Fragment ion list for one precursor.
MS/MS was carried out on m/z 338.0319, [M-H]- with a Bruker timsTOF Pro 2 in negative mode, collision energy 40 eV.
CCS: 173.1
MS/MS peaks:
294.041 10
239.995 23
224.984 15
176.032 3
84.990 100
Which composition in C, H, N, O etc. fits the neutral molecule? C12H12F3NO5S. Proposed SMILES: O=C(O)C1CCN(S(=O)(=O)c2ccccc2OC(F)(F)F)C1.
